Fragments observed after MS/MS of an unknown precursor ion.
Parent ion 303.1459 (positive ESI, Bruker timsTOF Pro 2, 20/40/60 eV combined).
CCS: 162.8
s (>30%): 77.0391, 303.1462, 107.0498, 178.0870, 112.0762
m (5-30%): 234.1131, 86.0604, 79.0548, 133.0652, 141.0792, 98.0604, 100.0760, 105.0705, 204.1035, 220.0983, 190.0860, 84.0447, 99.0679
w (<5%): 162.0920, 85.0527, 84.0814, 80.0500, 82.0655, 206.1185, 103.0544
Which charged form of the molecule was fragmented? [M+H]+. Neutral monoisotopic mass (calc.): 302.1379. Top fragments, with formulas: 178.0870 C10H12NO2+; 107.0498 C7H7O+; 77.0391 C6H5+. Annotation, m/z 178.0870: C10H12NO2+. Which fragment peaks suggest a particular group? 100.0760 = methylene-morpholinium; 77.0391 = phenyl. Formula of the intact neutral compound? C15H18N4O3. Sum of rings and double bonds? 9. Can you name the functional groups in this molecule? amide, benzene ring, morpholine. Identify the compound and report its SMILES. n1(CC2CN(C(=O)COc3ccccc3)CCO2)ccnn1.
